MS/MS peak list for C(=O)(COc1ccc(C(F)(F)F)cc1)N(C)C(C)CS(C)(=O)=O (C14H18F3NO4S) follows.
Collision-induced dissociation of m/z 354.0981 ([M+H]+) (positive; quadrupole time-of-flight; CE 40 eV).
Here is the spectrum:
LARGE, 30-100%: 175.037 164.075 145.027 127.036 121.032 113.084. MEDIUM, 5-30%: 274.105 173.033 152.074 150.059 147.043 98.060 84.081 72.045 71.073 70.065.
